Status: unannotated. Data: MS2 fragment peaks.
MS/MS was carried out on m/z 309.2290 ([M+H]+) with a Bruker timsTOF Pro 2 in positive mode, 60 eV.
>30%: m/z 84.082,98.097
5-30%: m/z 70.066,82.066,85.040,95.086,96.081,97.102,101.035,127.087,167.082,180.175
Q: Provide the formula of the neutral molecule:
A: C16H28N4O2
Q: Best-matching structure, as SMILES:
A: O=C1NCC(C(=O)NC2CCN(CC3CCCCC3)CC2)N1
Q: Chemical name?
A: N-[1-(cyclohexylmethyl)piperidin-4-yl]-2-oxoimidazolidine-4-carboxamide
